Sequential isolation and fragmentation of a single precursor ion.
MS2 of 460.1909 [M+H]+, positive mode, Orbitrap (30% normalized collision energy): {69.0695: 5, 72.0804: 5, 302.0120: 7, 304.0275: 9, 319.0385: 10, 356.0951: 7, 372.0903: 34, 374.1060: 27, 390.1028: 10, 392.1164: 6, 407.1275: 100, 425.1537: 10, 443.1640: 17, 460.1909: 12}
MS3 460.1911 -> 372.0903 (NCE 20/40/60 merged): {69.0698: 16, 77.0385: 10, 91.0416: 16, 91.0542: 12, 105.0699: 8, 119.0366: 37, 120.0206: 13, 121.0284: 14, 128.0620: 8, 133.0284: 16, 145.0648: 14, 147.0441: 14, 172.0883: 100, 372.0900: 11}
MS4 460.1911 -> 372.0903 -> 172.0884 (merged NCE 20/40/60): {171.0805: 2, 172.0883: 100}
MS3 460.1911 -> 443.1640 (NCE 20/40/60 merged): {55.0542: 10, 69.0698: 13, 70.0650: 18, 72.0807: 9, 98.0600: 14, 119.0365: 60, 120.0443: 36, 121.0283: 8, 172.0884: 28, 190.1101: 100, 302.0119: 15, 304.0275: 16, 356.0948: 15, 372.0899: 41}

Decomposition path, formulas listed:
C23H30N3O5S+ -(C4H12N2)-> C19H18NO5S+ -(C7H6NO4S)-> C12H12O+
C23H30N3O5S+ -(H3N)-> C23H27N2O5S+
formula	C23H29N3O5S
smiles	CC(C)CCOc1ccc(S(=O)(=O)Nc2ccc(C(=O)N3CCCC3)cc2)cc1C(N)=O
name	2-(isopentyloxy)-5-{[4-(1-pyrrolidinylcarbonyl)anilino]sulfonyl}benzamide
